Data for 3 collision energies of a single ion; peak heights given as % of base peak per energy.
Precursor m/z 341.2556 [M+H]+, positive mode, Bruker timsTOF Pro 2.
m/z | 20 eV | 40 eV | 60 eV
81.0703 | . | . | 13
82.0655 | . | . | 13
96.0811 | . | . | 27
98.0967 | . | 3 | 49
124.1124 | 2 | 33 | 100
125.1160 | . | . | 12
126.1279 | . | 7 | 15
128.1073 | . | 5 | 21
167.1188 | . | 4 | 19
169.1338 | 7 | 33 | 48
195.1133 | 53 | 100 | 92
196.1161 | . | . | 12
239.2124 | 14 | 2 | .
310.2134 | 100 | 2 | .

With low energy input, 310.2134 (C16H28N3O3+) is the prominent product ion; with high energy input, 124.1124 (C8H14N+) is.
What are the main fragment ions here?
310.2134 C16H28N3O3+, 239.2124 C14H27N2O+, 195.1133 C10H15N2O2+, 169.1338 C9H17N2O+, 167.1188 C9H15N2O+, 128.1073 C7H14NO+, 126.1279 C8H16N+, 124.1124 C8H14N+
Candidate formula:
C17H32N4O3
Can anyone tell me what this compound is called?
1-(2-{4-[(2,6-dimethylmorpholin-4-yl)methyl]piperidin-1-yl}propanoyl)-3-methylurea
2D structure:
CNC(=O)NC(=O)C(C)N1CCC(CN2CC(C)OC(C)C2)CC1
